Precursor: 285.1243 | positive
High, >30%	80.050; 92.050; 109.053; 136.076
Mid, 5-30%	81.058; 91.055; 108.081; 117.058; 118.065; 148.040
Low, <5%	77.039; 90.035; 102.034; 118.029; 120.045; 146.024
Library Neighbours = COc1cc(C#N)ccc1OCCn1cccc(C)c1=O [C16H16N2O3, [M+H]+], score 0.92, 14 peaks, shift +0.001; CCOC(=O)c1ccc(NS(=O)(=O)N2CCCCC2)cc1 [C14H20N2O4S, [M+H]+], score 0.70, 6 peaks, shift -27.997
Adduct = [M+H]+
Formula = C16H16N2O3
Rdbe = 10
Groups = methoxy, nitrile, benzene ring, pyridine
Smiles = COc1cc(C#N)ccc1OCCn1ccc(C)cc1=O
Instrument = Bruker timsTOF Pro 2
Collision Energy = 40 eV
Ccs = 169.3
